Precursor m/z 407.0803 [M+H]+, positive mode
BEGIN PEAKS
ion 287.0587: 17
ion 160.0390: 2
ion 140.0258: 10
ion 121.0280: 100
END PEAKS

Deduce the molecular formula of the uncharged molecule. C22H15ClN2O4. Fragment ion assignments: 287.0587 C15H12ClN2O2+, 140.0258 C7H7ClN+, 121.0280 C7H5O2+. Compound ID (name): CPPHA. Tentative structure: O=C(Nc1ccc(Cl)cc1CN1C(=O)c2ccccc2C1=O)c1ccccc1O. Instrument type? Orbitrap ID-X. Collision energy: NCE 20%.
